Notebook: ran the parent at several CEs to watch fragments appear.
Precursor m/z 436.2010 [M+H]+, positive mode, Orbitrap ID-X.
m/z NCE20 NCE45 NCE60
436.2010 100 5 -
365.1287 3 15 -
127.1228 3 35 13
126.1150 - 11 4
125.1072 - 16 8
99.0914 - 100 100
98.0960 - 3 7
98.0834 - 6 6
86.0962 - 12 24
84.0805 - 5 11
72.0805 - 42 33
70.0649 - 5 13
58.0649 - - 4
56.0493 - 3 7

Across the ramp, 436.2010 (C20H30N5O4S+) is the base peak at the low end and 99.0914 (C5H11N2+) at the high end.
Question: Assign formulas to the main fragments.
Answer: 365.1287 C16H21N4O4S+; 127.1228 C7H15N2+; 126.1150 C7H14N2+; 125.1072 C7H13N2+; 99.0914 C5H11N2+; 86.0962 C5H12N+; 84.0805 C5H10N+; 72.0805 C4H10N+
Question: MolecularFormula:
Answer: C20H29N5O4S
Question: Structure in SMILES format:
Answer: C(=O)(c1cn[nH]c1-c1cc(S(=O)(=O)N2CCN(CCC)CC2)c(C)o1)N1CCCC1
Question: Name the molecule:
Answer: 1-({2-METHYL-5-[4-(PYRROLIDINE-1-CARBONYL)-1H-PYRAZOL-5-YL]FURAN-3-YL}SULFONYL)-4-PROPYLPIPERAZINE
